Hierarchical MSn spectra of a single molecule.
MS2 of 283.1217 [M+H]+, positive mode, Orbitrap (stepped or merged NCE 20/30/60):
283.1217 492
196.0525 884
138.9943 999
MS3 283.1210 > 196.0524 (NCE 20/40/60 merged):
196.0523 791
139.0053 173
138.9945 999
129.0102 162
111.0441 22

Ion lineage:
C14H20ClN2O2+ -(C4H9NO)-> C10H11ClNO+
Elemental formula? C14H19ClN2O2
Name: Eprobemide
What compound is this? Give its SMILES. O=C(NCCCN1CCOCC1)c1ccc(Cl)cc1
